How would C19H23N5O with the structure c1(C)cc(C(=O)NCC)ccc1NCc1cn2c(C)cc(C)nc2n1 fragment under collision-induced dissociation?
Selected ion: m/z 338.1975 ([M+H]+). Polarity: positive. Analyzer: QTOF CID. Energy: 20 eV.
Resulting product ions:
134.061 [8] C8H8NO+
160.087 [100] C9H10N3+
205.145 [3]
267.161 [38] C16H19N4+
293.140 [64] C17H17N4O+
338.198 [22] C19H24N5O+
Ion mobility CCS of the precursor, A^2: 193.3
